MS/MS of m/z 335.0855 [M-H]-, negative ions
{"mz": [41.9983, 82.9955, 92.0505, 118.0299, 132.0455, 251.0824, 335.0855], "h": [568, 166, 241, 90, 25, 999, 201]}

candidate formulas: C11H12N8O5 (-0.9 ppm), C19H16N2O2S (-1.4 ppm), C10H22ClFN2O5S (+1.7 ppm), C11H18ClFN6OS (-2.3 ppm); 45 CHNOPSFCl formulas within 5 ppm
formula: C19H16N2O2S
fragments: 251.0824 C15H11N2O2-; 118.0299 C7H4NO-; 92.0505 C6H6N-; 82.9955 C4H3S-; 41.9983 CNO-
diagnostic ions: 41.9983 = cyanate
groups: amide, benzene ring, thiophene
smiles: Cc1cccc(NC(=O)c2cccc(NC(=O)c3cccs3)c2)c1
instrument: Orbitrap ID-X, MSn scans merged into one pseudo-MS2
collision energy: merged NCE 20/30/40/60
